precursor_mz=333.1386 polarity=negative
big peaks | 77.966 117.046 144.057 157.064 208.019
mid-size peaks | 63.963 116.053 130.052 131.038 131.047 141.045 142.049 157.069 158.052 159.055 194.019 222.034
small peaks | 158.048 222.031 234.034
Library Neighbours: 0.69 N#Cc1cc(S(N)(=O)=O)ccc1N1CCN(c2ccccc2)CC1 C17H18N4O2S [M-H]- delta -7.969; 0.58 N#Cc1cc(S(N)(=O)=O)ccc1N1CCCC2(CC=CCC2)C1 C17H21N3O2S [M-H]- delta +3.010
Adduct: [M-H]-
Candidate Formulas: C16H22N4O2S (-1.4 ppm), C12H18N10S (+6.6 ppm), C13H21ClF2N6 (-7.6 ppm), C19H18N4O2 (+8.7 ppm); 53 CHNOPSFCl formulas within 10 ppm
Formula: C16H22N4O2S
Groups: tertiary amine, aniline nitrogen, nitrile, sulfonamide, benzene ring, piperidine, pyrrolidine
Smiles: N#Cc1cc(S(N)(=O)=O)ccc1N1CCC(N2CCCC2)CC1
Instrument: Bruker timsTOF Pro 2
Collision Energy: 60 eV
Ccs: 190.9
